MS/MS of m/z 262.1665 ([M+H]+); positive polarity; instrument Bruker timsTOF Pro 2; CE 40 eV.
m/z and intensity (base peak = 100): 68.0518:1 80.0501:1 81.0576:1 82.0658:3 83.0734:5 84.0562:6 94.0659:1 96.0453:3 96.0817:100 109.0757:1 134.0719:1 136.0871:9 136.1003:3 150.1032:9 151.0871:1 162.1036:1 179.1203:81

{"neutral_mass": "261.1590", "precursor_ion": "C13H20N5O+", "fragments": "150.1032 C8H12N3+; 136.0871 C7H10N3+; 96.0817 C6H10N+; 84.0562 C3H6N3+; 83.0734 C5H9N+", "formula": "C13H19N5O", "rdbe": "7", "groups": "tertiary amine, piperidine", "smiles": "Cc1nc(C2CCCCN2Cc2cc(C)on2)n[nH]1"}
